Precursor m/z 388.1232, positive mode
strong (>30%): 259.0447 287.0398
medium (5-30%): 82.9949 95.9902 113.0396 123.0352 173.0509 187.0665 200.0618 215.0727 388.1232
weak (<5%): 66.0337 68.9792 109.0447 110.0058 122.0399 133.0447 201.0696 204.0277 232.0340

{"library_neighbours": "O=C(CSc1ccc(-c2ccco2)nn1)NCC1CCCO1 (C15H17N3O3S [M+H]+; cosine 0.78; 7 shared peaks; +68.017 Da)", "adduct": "[M+H]+", "formula": "C18H18FN5O2S", "diagnostic_ions": "109.0447 = fluorobenzyl", "smiles": "O=C(CSc1nnc2ccc(-c3ccc(F)cc3)nn12)NCC1CCCO1", "instrument": "Orbitrap ID-X, MSn scans merged into one pseudo-MS2", "collision_energy": "stepped or merged NCE 20/30/40/60"}
